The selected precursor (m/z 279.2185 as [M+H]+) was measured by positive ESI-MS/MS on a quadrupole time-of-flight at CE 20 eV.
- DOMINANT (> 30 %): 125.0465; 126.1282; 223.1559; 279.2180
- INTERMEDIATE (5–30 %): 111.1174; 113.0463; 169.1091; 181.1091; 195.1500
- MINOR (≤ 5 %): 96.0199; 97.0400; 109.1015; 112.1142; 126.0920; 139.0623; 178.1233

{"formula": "C15H26N4O", "smiles": "CC(C)(C)n1cc(C(=O)NCC2C(C)(C)C2(C)C)nn1"}
